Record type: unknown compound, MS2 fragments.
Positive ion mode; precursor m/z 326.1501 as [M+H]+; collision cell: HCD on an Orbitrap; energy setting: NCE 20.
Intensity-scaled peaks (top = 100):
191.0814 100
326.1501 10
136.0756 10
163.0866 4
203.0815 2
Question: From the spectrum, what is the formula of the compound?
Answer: C18H19N3O3
Question: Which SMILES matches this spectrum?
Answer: COc1ccc(N2CC(C(=O)Nc3cc(C)ccn3)CC2=O)cc1
